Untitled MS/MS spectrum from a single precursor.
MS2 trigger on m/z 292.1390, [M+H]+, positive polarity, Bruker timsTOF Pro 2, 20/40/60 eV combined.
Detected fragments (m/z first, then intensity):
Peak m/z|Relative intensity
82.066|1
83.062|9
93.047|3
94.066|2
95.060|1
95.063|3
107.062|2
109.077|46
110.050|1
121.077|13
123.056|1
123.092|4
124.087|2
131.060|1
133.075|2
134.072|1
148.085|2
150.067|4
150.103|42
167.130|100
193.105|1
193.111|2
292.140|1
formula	C11H16F3N5O
smiles	Cn1cnc(C2CN(C(=O)NCC(F)(F)F)CC2N)c1
